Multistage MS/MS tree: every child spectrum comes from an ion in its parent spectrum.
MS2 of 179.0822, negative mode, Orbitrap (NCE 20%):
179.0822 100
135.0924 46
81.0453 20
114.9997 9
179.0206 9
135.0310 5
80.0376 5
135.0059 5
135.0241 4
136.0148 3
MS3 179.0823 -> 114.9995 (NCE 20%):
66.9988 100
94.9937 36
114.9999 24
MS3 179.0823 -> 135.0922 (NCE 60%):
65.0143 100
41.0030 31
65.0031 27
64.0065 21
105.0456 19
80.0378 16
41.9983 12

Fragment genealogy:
C9H11N2O2- -(CO2)-> C8H11N2-
By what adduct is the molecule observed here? [M-H]-. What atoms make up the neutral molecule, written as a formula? C9H12N2O2. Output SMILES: O=C(O)CC1CCn2cncc2C1.
